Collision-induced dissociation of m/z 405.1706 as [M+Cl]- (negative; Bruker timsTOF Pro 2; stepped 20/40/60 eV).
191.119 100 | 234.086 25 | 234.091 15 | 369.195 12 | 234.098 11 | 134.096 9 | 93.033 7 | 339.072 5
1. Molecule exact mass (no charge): 370.2005
2. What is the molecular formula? C20H26N4O3
3. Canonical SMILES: CCOc1ncccc1CNC(=O)NCC(=O)Nc1c(C)cc(C)cc1C
